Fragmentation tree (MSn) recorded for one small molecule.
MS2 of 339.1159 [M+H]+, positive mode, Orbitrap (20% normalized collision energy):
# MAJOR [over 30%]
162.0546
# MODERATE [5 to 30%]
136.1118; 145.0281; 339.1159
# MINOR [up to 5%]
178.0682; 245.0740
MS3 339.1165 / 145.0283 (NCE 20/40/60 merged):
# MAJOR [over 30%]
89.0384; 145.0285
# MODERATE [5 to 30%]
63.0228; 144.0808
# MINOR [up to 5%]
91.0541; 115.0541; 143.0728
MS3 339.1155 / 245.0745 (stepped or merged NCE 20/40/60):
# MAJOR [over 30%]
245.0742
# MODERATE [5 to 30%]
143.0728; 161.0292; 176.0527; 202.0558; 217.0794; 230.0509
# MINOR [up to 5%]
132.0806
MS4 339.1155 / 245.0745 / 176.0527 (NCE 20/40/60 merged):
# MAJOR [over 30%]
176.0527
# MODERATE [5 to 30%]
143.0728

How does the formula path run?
C19H19N2O2S+, minus C10H14N2S gives C9H5O2+
1. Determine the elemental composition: C19H18N2O2S
2. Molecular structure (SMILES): CCc1cccc(C)c1NC(=S)NC(=O)c1cc2ccccc2o1
3. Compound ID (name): N-(1-benzofuran-2-ylcarbonyl)-N'-(2-ethyl-6-methylphenyl)thiourea
